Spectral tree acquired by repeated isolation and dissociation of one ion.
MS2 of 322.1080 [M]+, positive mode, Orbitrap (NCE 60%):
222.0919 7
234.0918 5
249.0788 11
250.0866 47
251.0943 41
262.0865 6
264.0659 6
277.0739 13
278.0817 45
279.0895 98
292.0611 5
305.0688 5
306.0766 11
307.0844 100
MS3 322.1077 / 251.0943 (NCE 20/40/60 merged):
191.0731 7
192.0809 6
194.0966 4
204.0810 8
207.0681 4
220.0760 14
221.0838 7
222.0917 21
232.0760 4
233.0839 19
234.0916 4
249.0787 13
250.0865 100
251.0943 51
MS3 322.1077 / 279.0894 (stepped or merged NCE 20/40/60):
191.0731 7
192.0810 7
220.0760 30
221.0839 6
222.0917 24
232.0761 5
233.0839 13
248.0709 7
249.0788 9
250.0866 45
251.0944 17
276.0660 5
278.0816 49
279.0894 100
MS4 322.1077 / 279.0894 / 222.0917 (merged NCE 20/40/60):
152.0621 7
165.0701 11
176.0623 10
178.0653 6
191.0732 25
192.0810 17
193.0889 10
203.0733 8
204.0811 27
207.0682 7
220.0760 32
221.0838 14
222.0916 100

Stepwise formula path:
C19H16NO4+, minus C3H3O2 gives C16H13NO2+
C19H16NO4+, minus C2H3O gives C17H13NO3+, minus C2HO2 gives C15H12NO+
{"formula": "C19H16NO4+", "np_class": "Alkaloids > Tyrosine alkaloids", "smiles": "COc1cc2c(cc1O)CC[n+]1cc3c4c(ccc3cc1-2)OCO4", "name": "Groenlandicine"}
